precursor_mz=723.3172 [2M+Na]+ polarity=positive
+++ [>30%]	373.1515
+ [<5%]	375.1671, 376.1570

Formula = C21H22N2O3
Rdbe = 12
Instrument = Bruker timsTOF Pro 2
Collision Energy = 60 eV
Ccs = 273.3
